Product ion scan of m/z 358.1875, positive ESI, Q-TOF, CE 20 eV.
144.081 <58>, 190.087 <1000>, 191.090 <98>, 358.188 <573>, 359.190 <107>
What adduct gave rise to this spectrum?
[M+H]+
Exact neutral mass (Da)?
357.1801
Elemental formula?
C18H23N5O3
Molecular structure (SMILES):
Cc1n[nH]c(C2CN(C(=O)c3ccccc3N3CCOCC3)CCO2)n1
